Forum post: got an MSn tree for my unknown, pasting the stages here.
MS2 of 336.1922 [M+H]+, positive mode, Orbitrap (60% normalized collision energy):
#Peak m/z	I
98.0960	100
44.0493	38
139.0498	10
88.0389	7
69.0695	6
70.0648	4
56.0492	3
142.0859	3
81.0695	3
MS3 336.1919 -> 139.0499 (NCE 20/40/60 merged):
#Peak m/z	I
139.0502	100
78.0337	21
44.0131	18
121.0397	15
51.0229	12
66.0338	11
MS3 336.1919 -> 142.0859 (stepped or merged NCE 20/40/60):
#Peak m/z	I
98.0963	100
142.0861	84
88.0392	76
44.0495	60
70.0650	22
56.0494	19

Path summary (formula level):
C17H26N3O4+ -(C11H19NO2)-> C6H7N2O2+
C17H26N3O4+ -(C10H14N2O2)-> C7H12NO2+
Neutral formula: C17H25N3O4. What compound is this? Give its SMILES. C1(COc2cc(C(N)=O)ccn2)CCCN(C(=O)OC(C)(C)C)C1.
